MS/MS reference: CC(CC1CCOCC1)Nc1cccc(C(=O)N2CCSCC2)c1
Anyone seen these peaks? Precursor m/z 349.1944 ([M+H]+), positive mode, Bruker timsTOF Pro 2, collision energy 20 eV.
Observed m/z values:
{mz 83.0492 abund 2 C5H7O+, mz 120.0447 abund 5 C7H6NO+, mz 127.1122 abund 9 C8H15O+, mz 223.0907 abund 13 C11H15N2OS+, mz 246.1496 abund 100 C15H20NO2+, mz 349.1949 abund 56 C19H29N2O2S+}
CCS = 183.5
